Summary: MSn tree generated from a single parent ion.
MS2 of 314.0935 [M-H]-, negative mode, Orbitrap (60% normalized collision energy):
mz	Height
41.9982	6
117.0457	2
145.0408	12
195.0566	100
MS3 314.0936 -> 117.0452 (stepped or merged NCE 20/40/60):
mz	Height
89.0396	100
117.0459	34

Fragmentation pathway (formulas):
C19H12N3O2- -(C12H7NO2)-> C7H5N2-
formula	C19H13N3O2
smiles	O=C(Nc1nnc(-c2ccccc2)o1)c1ccc2ccccc2c1
